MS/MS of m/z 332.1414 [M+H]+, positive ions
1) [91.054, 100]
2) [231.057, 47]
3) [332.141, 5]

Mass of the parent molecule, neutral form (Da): 331.1339. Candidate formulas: C11H24Cl2FN5O (-0.2 ppm), C10H24ClFN5O2P (+0.3 ppm), C19H22ClNO2 (+0.7 ppm), C15H23FNO4P (-2.3 ppm), C11H20F3N3O5 (-4.2 ppm); 27 CHNOPSFCl formulas within 5 ppm. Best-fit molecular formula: C19H22ClNO2. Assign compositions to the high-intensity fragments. 231.057 C14H12ClO+, 91.054 C7H7+. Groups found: secondary amine, benzene ring, aryl chloride. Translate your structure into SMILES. Clc1cc(CNCC2CCCO2)ccc1OCc1ccccc1. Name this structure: N-[4-(benzyloxy)-3-chlorobenzyl]-N-(tetrahydro-2-furanylmethyl)amine. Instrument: Orbitrap ID-X. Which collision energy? NCE 15.
